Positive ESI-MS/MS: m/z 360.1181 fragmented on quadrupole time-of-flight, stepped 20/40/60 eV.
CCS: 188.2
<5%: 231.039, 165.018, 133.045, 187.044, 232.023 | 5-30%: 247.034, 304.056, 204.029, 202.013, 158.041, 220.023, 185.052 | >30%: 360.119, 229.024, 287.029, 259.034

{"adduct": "[M+H]+", "formula": "C18H18FN3O2S", "smiles": "O(CC(=O)NC(C)(C)C)c1ncnc2scc(-c3ccc(F)cc3)c12"}
